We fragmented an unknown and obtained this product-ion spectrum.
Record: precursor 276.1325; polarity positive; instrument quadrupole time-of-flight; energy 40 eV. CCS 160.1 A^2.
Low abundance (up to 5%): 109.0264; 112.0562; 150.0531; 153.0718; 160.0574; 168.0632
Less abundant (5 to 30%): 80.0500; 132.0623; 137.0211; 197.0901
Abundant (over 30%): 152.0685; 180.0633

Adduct [M+H]+ -> M = 276.1325 - 1.0073 = 275.1252 Da
10 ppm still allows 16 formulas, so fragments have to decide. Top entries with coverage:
C12H16F3N3O +2.5 ppm, 100%
C8H18N7O2P -2.7 ppm, 58%
C10H13N9O +3.3 ppm, 93%
C10H21N5S2 +5.0 ppm, 91%
C9H17N5O5 +8.2 ppm, 85%
The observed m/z 112.0562 matches C6H7FN+, which is contained in C12H16F3N3O and absent from C10H13N9O.
C12H16F3N3O explains the most fragment signal, so it is taken as the formula (+2.5 ppm, 5 rings plus double bonds).
Explained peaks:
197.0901 C7H12F3N2O+, loss of C5H5N
180.0633 C7H9F3NO+, loss of C5H8N2
152.0685 C6H9F3N+, loss of C6H8N2O
150.0531 C6H7F3N+, loss of C6H10N2O
137.0211 C5H4F3O+, loss of C7H13N3
132.0623 C6H8F2N+, loss of C6H9FN2O
112.0562 C6H7FN+, loss of C6H10F2N2O
109.0264 C4H4F3+, loss of C8H13N3O
80.0500 C5H6N+, loss of C7H11F3N2O
Explained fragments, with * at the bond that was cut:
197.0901 *NC(=O)C1CN(C)CC1C(F)(F)F
180.0633 *C(=O)C1CN(C)CC1C(F)(F)F
152.0685 *C1CN(C)CC1C(F)(F)F
150.0531 *C1CN(C)CC1C(F)(F)F
Confirmed: CN1CC(C(=O)NCc2ccc[nH]2)C(C(F)(F)F)C1 (C12H16F3N3O).
